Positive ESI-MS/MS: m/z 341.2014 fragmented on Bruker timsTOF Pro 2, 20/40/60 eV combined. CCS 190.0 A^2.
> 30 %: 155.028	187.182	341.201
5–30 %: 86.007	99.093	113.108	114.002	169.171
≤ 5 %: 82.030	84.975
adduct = [M+H]+
formula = C16H28N4O2S
smiles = CNc1snc(C)c1C(=O)N1CCN(CC(O)C(C)(C)C)CC1
